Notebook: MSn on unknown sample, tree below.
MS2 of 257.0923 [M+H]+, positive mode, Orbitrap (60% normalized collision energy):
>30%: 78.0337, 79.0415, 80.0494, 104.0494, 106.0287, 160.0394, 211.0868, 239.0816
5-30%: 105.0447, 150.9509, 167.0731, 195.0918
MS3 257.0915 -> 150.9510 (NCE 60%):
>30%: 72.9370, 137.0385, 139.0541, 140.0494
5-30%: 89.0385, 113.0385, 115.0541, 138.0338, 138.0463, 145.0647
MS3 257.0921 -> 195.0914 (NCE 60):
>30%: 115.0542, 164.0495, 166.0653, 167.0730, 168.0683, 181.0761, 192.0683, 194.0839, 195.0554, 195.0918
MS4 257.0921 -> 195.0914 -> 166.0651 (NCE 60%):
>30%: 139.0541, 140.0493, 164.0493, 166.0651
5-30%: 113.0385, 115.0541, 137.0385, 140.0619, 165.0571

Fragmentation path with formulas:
C14H13N2O3+ -(CH2O3)-> C13H11N2+ -(CH3N)-> C12H8N+
1. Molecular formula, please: C14H12N2O3
2. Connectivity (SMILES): Cc1cccc(C(=O)O)c1NC(=O)c1ccncc1
